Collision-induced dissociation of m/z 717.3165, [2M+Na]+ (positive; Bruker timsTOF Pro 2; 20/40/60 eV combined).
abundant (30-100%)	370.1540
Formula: C21H21N3O2
